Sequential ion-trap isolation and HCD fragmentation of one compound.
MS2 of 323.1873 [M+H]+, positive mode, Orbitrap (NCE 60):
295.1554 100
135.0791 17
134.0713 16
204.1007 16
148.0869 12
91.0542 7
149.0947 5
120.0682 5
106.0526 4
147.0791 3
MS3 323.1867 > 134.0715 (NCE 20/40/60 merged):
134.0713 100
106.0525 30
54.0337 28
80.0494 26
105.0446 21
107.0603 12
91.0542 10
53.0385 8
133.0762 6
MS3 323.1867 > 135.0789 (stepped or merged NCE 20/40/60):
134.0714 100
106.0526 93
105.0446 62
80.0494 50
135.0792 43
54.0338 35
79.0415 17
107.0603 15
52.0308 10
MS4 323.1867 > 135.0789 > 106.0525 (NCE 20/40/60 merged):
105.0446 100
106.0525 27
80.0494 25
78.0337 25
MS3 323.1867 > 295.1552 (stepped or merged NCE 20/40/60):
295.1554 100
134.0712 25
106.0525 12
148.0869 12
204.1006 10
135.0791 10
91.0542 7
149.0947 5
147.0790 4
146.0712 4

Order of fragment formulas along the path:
C19H23N4O+ -(C12H15NO)-> C7H8N3+
C19H23N4O+ -(C12H14NO)-> C7H9N3+ -(CH3N)-> C6H6N2+
C19H23N4O+ -(C2H4)-> C17H19N4O+
Q: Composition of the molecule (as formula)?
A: C19H22N4O
Q: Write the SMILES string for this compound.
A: c1(N2CCN(Cc3ccccc3)C(=O)C2)cc(C2CCC2)ncn1
